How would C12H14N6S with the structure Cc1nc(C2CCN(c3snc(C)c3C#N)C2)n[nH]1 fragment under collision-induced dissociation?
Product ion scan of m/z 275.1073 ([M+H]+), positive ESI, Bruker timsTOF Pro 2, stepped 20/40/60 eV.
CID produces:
abundant:
275.108 [C12H15N6S+]
less abundant:
83.991 / 124.088 [C6H10N3+] / 125.017 [C5H5N2S+] / 151.099 [C7H11N4+] / 152.029 [C6H6N3S+] / 258.082 [C12H12N5S+]
low abundance:
84.057 [C3H6N3+] / 96.056 [C4H6N3+] / 110.072 [C5H8N3+] / 111.002 [C4H3N2S+] / 136.088 [C7H10N3+] / 175.033 [C9H7N2S+] / 185.083 / 190.044 [C9H8N3S+] / 217.055 [C10H9N4S+]
